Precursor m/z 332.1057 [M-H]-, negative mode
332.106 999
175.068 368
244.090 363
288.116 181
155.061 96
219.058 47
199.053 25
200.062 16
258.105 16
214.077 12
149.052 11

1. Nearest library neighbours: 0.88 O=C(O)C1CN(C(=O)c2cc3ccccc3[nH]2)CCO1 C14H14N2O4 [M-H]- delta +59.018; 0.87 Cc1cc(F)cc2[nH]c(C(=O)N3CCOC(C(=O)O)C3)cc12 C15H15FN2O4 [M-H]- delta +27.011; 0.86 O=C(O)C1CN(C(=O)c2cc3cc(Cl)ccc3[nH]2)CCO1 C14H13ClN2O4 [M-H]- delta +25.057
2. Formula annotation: C16H16FN3O4
3. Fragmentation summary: 288.116 C15H15FN3O2-, 244.090 C13H11FN3O-, 175.068 C10H8FN2-
4. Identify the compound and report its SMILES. Cc1nc2cc(F)cc(C(=O)N3CCOC(C(=O)O)C3)c2nc1C
5. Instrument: Bruker timsTOF Pro 2
6. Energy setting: 20/40/60 eV combined
7. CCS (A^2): 170.4
